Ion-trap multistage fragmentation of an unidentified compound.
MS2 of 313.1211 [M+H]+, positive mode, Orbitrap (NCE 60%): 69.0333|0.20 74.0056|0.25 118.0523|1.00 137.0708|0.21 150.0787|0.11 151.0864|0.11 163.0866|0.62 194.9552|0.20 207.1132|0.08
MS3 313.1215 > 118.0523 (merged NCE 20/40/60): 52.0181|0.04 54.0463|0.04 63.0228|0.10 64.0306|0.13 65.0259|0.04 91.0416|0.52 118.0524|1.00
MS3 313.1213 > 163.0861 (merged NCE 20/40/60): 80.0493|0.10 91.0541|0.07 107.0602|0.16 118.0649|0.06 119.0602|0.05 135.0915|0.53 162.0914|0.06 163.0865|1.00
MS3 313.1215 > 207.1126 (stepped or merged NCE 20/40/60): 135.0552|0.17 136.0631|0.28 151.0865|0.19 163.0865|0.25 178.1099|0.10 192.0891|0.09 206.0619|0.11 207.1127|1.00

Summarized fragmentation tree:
C14H21N2O4S+ -(C7H15O4S)-> C7H6N2+
C14H21N2O4S+ -(C5H10O3S)-> C9H11N2O+
C14H21N2O4S+ -(C3H6O2S)-> C11H15N2O2+
formula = C14H20N2O4S
smiles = COc1cc(NS(=O)(=O)C(C)C)ccc1N1CCCC1=O
